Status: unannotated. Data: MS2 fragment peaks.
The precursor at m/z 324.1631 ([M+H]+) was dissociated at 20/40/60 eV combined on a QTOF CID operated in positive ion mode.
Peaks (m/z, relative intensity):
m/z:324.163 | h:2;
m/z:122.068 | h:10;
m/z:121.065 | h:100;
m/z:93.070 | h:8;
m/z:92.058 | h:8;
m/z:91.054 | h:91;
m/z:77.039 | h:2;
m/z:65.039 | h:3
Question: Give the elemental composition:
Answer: C17H25NO3S
Question: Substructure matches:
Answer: amide; methoxy; thioether; benzene ring
Question: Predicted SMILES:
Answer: COc1ccccc1CN(CC1CCCO1)C(=O)C(C)SC
